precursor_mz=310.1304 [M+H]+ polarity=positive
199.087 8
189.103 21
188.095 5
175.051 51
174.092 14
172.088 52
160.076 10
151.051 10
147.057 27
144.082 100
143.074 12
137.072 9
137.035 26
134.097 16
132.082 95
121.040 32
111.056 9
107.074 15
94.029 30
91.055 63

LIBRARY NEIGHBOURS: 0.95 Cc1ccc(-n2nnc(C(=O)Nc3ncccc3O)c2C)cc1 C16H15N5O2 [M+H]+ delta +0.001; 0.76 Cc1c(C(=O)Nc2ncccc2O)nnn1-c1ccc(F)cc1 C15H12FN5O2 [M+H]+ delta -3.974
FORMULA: C16H15N5O2
SMILES: Cc1cccc(-n2nnc(C(=O)Nc3ncccc3O)c2C)c1
INSTRUMENT: Bruker timsTOF Pro 2
COLLISION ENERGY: 40 eV
CCS: 177.5
